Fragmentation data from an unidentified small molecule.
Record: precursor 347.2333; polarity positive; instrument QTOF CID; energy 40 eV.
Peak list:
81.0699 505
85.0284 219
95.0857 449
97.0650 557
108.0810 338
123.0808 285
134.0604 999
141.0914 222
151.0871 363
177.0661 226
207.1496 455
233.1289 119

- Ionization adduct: [M+H]+
- Candidate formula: C20H30N2O3
- Structure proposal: CCC(C)NC(=O)c1ccc(NC(=O)CCC2CCCCO2)c(C)c1
- Which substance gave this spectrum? N-(butan-2-yl)-3-methyl-4-[3-(oxan-2-yl)propanamido]benzamide
